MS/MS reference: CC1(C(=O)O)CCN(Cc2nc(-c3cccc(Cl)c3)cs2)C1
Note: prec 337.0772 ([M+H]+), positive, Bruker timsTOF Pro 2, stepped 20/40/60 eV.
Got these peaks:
84.081:19 96.081:2 114.092:3 142.087:100 167.980:6 207.998:4 291.072:3 337.078:21
